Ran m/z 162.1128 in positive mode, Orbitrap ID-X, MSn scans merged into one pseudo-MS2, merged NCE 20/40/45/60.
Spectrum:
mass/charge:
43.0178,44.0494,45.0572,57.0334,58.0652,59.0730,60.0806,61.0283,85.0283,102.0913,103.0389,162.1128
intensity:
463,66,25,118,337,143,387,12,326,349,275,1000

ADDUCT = [M]+
PRECURSOR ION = C7H16NO3+
FRAGMENTS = 102.0913 C5H12NO+; 85.0283 C4H5O2+; 60.0806 C3H10N+; 58.0652 C3H8N+; 43.0178 C2H3O+
NEUTRAL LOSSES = C2H4O2 (acetic acid) to 102.0913
DIAGNOSTIC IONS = 85.0283 = acylcarnitine marker; 60.0806 = protonated trimethylamine; 58.0652 = dimethyliminium
FORMULA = C7H16NO3+
CLASS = Organic nitrogen compounds > Organonitrogen compounds > Quaternary ammonium salts
NP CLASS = Fatty acids > Fatty esters
GROUPS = carboxylic acid, alcohol, quaternary ammonium
SMILES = C[N+](C)(C)CC(O)CC(=O)O
NAME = L-carnitine
REPORTED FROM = Homo sapiens, Caenorhabditis elegans
